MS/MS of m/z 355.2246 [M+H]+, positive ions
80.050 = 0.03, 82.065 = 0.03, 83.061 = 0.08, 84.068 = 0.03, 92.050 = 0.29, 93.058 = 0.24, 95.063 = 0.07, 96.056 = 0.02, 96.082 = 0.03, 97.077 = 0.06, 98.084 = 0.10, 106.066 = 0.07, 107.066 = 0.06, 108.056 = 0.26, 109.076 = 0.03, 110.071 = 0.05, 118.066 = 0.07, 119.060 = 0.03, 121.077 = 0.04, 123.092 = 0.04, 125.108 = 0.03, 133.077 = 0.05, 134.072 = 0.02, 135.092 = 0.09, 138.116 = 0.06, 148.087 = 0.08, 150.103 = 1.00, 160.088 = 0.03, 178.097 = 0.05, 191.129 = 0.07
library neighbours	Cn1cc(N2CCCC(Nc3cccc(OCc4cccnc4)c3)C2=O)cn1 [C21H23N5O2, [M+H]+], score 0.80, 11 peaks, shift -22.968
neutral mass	354.2168
formula	C19H26N6O
fragments	150.103 C8H12N3+, 108.056 C5H6N3+, 98.084 C5H10N2+, 93.058 C6H7N+, 92.050 C6H6N+
rdbe	10
smiles	Cn1cc(N2CCCC(N3CCN(Cc4ccccn4)CC3)C2=O)cn1
name	1-(1-methyl-1H-pyrazol-4-yl)-3-{4-[(pyridin-2-yl)methyl]piperazin-1-yl}piperidin-2-one
instrument	Bruker timsTOF Pro 2
collision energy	60 eV
ccs	185.3
